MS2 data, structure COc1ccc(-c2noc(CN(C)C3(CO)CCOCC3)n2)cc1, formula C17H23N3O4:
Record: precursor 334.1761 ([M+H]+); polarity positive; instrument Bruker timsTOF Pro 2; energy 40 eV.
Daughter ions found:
(177.0666,40) (161.0720,18) (158.1184,96) (149.0721,100) (134.0608,17) (134.0485,2) (122.0608,17) (115.0758,13)
(114.0926,26) (109.0653,3) (107.0495,4) (97.0655,65) (86.0606,7) (85.0651,3) (79.0547,10) (77.0392,8)
Ion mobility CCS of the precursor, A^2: 185.3
